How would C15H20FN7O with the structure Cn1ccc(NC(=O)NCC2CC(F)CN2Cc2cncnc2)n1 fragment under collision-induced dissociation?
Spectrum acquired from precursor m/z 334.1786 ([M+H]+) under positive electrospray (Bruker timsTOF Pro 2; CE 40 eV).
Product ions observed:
BEGIN PEAKS
> 93.0457 : 13
> 95.0619 : 2
> 96.0571 : 3
> 98.0716 : 12 C4H8N3+
> 117.0828 : 18 C5H10FN2+
> 124.0513 : 100 C5H6N3O+
> 143.0631 : 2 C6H8FN2O+
> 166.0961 : 2 C8H12N3O+
> 194.1091 : 80 C10H13FN3+
> 211.1357 : 3 C10H16FN4+
END PEAKS
